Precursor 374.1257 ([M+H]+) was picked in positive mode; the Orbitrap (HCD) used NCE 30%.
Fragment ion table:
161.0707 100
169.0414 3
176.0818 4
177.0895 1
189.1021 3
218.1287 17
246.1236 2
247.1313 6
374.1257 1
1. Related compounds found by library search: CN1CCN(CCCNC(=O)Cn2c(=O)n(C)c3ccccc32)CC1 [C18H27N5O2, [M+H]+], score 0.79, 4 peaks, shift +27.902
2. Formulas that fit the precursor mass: C10H21F5N3O4P (-1.5 ppm), C14H25F2NO4S2 (-2.4 ppm), C19H20ClN3O3 (-2.4 ppm), C11H25FN5O2PS2 (+3.5 ppm), C10H21F2N7O2S2 (+4.8 ppm); 55 CHNOPSFCl formulas within 5 ppm
3. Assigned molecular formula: C19H20ClN3O3
4. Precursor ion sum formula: C19H21ClN3O3+
5. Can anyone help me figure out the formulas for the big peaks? 218.1287 C12H16N3O+, 176.0818 C9H10N3O+, 169.0414 C9H10ClO+, 161.0707 C9H9N2O+
6. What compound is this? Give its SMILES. Cn1nc(CNC(=O)C(C)(C)Oc2ccc(Cl)cc2)cc1-c1ccco1
